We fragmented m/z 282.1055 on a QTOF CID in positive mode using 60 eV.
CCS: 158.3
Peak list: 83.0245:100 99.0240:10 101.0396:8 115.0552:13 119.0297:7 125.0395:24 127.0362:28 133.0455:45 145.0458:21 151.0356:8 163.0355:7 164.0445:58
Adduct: [M+H]+
Formula: C13H13F2N3O2
Smiles: Cc1nnc(N2CC(O)CC2c2cc(F)ccc2F)o1
Name: 5-(2,5-difluorophenyl)-1-(5-methyl-1,3,4-oxadiazol-2-yl)pyrrolidin-3-ol
